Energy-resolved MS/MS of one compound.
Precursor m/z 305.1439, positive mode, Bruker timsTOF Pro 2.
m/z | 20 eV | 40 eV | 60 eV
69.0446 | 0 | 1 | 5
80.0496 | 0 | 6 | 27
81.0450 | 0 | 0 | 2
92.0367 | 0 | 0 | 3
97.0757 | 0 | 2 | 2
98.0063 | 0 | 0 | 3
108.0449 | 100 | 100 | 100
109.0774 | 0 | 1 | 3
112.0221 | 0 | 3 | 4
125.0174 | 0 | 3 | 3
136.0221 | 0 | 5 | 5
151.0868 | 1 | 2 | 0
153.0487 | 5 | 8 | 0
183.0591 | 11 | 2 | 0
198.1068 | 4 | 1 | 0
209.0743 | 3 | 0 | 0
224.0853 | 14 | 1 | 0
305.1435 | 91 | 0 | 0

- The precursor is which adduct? [M+H]+
- Main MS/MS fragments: 224.0853 C10H14N3OS+; 183.0591 C8H11N2OS+; 108.0449 C6H6NO+; 80.0496 C5H6N+
- Elemental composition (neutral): C15H20N4OS
- What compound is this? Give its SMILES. CCn1cc(C2CSCCN2C(=O)c2c[nH]cc2C)cn1
- Name: 3-(1-ethyl-1H-pyrazol-4-yl)-4-(4-methyl-1H-pyrrole-3-carbonyl)thiomorpholine
